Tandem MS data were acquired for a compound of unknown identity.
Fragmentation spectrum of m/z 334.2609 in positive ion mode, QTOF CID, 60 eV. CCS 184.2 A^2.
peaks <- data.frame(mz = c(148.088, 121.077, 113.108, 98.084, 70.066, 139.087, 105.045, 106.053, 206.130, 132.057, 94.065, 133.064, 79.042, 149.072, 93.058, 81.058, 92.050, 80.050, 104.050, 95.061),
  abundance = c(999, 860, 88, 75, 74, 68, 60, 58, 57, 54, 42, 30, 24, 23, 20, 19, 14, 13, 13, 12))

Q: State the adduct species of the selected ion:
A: [M+H]+
Q: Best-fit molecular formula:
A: C18H31N5O
Q: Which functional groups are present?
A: amide; tertiary amine; aniline nitrogen; pyridine; piperazine
Q: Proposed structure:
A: CN1CCN(CCC(C)(C)NC(=O)c2cc(N(C)C)ccn2)CC1
